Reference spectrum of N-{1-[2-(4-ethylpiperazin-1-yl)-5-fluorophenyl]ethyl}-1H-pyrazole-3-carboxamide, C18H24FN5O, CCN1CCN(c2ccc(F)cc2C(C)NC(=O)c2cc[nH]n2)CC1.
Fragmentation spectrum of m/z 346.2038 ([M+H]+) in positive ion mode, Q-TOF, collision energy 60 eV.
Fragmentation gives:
162.072  100 C10H9FN+;
148.057  71 C9H7FN+;
149.063  58 C9H8FN+;
150.072  51 C9H9FN+;
95.025  48 C4H3N2O+;
84.082  44 C5H10N+;
164.088  36 C10H11FN+;
135.048  30 C8H6FN+
Ion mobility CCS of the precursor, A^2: 180.1
